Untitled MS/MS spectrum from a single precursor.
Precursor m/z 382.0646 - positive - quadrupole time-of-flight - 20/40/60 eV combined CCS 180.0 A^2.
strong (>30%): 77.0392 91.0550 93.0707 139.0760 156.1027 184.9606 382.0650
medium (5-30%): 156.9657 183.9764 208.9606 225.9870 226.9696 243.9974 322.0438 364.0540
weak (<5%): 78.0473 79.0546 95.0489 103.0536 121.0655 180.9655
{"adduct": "[M+H]+", "neutral_mass": "381.0576", "fragments": "139.0760 C8H11O2+; 93.0707 C7H9+; 91.0550 C7H7+", "formula": "C17H20BrNO4", "smiles": "O=C(O)CC(NC(=O)C1CC12CCOCC2)c1ccc(Br)cc1"}
